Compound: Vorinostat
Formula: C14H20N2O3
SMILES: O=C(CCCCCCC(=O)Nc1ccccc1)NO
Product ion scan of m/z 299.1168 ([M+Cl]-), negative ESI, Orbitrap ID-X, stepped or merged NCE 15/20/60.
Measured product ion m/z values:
41.9981|5 CNO-
92.0500|6 C6H6N-
111.0809|3 C7H11O-
263.1392|100 C14H19N2O3-
299.1161|2
